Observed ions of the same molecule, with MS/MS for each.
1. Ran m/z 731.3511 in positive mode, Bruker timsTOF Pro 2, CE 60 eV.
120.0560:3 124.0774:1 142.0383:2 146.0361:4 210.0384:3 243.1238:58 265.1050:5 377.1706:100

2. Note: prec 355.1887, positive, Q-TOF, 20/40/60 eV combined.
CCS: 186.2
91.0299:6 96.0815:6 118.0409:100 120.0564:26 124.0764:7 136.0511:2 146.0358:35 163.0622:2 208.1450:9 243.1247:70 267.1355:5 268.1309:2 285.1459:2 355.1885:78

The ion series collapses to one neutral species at 354.1809 from 731.3511 as [2M+Na]+, 354.1814 from 355.1887 as [M+H]+.
Formula: C18H22N6O2
Fragments: from the [2M+Na]+ precursor, 377.1706 C18H22N6NaO2+, 243.1238 C13H15N4O+, 146.0361 C7H4N3O+
Smiles: O=C(c1nccn2ccnc12)N1CCCCCC1c1noc(C(C)C)n1
Name: 1-{imidazo[1,2-a]pyrazine-8-carbonyl}-2-[5-(propan-2-yl)-1,2,4-oxadiazol-3-yl]azepane
